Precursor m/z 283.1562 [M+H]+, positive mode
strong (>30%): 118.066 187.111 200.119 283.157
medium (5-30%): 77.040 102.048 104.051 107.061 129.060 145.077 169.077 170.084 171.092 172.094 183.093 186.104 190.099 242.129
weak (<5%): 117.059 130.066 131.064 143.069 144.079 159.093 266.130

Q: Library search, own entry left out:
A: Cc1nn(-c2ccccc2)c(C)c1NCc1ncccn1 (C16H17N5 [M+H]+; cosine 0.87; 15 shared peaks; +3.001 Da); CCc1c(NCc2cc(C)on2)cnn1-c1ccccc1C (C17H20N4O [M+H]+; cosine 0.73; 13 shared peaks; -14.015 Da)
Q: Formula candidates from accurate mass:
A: C16H18N4O (+3.1 ppm), C11H18F4N4 (+7.7 ppm), C14H28Cl2O (-9.9 ppm); 20 CHNOPSFCl formulas within 10 ppm
Q: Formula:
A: C16H18N4O
Q: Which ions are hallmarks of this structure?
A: 77.040 = phenyl
Q: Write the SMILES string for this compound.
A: Cc1cc(CNc2c(C)nn(-c3ccccc3)c2C)no1
Q: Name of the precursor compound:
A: 3,5-dimethyl-N-[(5-methyl-1,2-oxazol-3-yl)methyl]-1-phenyl-1H-pyrazol-4-amine
Q: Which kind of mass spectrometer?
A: Bruker timsTOF Pro 2
Q: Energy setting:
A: 20/40/60 eV combined
Q: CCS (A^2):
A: 167.1
